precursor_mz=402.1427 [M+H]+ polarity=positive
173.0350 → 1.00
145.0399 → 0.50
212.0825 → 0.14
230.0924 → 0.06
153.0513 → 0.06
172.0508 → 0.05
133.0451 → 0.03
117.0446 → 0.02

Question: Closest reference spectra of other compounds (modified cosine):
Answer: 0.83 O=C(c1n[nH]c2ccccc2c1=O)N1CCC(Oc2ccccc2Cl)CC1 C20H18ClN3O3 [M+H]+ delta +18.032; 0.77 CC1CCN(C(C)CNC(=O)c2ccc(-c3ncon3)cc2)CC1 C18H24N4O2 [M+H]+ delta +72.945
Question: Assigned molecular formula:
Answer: C21H18F3N3O2
Question: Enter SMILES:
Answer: CC(c1cccc(C(F)(F)F)c1)N(C(=O)c1n[nH]c2ccccc2c1=O)C1CC1
Question: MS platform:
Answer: Bruker timsTOF Pro 2
Question: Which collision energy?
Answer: 40 eV
Question: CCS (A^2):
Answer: 190.1
